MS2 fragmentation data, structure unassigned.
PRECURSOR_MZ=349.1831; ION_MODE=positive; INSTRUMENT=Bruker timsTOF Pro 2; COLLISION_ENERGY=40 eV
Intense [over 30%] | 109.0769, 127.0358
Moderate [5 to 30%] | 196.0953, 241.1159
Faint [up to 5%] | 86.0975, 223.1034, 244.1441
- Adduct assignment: [M+H]+
- If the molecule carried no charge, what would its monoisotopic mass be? 348.1762
- Any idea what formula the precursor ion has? C18H23F2N4O+
- Identify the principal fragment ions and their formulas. 241.1159 C12H15F2N2O+, 196.0953 C11H12F2N+, 127.0358 C7H5F2+
- Write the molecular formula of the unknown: C18H22F2N4O
- Putative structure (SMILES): CC(NC1CCCN(Cc2ccc(F)cc2F)C1=O)c1ccnn1C
